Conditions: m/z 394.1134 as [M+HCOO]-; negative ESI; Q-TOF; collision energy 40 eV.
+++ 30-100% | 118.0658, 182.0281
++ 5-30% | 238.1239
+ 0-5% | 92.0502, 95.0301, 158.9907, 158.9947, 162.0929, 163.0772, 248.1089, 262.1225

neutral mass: 349.1148
precursor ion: C19H21FNO5S-
fragments: 182.0281 C8H8NO2S-; 118.0658 C8H8N-; 95.0301 C6H4F-
formula: C18H20FNO3S
rdbe: 9
groups: amide, benzene ring, aryl fluoride
smiles: Cc1cccc(CCC(=O)NCCS(=O)(=O)c2ccccc2F)c1
